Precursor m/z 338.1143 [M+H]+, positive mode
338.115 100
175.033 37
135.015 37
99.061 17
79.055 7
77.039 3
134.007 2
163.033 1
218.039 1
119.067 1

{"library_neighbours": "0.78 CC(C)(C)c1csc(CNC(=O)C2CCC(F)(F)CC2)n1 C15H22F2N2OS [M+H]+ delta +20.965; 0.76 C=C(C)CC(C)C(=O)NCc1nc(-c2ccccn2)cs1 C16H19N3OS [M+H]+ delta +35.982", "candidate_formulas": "C11H20F4NO4P (+1.2 ppm), C16H17F2N3OS (+2.9 ppm), C10H20ClN7O2S (-5.2 ppm), C10H22ClF2N3O3S (+9.4 ppm); 71 CHNOPSFCl formulas within 10 ppm", "formula": "C16H17F2N3OS", "precursor_ion": "C16H18F2N3OS+", "smiles": "O=C(NCc1nc(-c2ccccn2)cs1)C1(C(F)F)CCCC1", "instrument": "Bruker timsTOF Pro 2", "collision_energy": "stepped 20/40/60 eV", "ccs": "172.2"}
